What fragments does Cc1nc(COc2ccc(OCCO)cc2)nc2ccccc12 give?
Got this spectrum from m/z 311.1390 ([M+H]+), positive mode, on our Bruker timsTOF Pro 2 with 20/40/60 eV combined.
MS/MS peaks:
(91.055 3)
(116.050 5)
(117.058 13)
(118.065 8)
(143.061 17)
(157.076 5)
(158.085 100)
(249.103 7)
(266.105 4)
(267.113 2)
(293.130 2)
(311.139 78)
CCS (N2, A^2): 181.3
